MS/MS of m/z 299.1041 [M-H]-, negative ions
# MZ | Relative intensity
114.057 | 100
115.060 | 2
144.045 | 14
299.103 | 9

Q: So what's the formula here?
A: C16H16N2O4
Q: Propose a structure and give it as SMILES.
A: O=C(O)C1CCCN1C(=O)Cc1cc(-c2ccccc2)on1
Q: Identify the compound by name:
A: 1-[2-(5-phenyl-1,2-oxazol-3-yl)acetyl]pyrrolidine-2-carboxylic acid
Q: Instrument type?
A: Bruker timsTOF Pro 2
Q: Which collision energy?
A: 20 eV
Q: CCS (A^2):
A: 175.8
